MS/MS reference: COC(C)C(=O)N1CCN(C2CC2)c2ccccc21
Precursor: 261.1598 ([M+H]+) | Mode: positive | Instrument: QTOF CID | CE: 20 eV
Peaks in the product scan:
strong (>30%): 175.1234 [C11H15N2+] 201.1389 [C13H17N2+] 229.1337 [C14H17N2O+]
medium (5-30%): 173.1073 [C11H13N2+] 174.0920 [C11H12NO+] 174.1148 [C11H14N2+] 261.1599 [C15H21N2O2+]
weak (<5%): 132.0815 [C9H10N+] 133.0763 [C8H9N2+] 145.0891 [C10H11N+] 159.0904 [C10H11N2+] 259.1448
Collision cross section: 157.0
